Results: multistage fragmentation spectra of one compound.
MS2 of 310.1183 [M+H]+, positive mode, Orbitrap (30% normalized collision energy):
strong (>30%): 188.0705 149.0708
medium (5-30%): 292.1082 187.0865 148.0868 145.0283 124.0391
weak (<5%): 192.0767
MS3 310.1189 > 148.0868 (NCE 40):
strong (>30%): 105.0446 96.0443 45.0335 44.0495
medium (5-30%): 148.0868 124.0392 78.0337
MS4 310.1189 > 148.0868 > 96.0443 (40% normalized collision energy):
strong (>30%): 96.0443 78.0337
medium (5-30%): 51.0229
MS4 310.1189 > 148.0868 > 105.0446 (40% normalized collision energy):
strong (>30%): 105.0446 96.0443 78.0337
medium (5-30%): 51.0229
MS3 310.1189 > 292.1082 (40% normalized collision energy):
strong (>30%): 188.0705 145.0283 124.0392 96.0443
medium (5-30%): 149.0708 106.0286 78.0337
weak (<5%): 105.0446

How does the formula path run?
C17H16N3O3+ -(C9H6O3)-> C8H10N3+ -(C2H5N)-> C6H5N2+
C17H16N3O3+ -(H2O)-> C17H14N3O2+
- Deduce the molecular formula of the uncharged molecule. C17H15N3O3
- Write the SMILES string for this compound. O=C(NCCNC(=O)c1cc2ccccc2o1)c1ccccn1
